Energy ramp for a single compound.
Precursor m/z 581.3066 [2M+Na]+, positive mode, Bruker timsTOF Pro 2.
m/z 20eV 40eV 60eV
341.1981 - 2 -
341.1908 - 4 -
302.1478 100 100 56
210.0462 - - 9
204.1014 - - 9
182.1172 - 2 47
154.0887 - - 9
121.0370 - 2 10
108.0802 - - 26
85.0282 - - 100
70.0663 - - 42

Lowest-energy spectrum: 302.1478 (C14H21N3NaO3+) on top. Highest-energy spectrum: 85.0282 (C4H5O2+) on top.
- Fragment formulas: 302.1478 C14H21N3NaO3+, 182.1172 C10H16NO2+, 108.0802 C7H10N+, 85.0282 C4H5O2+, 70.0663 C4H8N+
- What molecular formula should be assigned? C14H21N3O3
- Structure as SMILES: CCOC1CC1C(=O)N1CCCC1c1noc(CC)n1
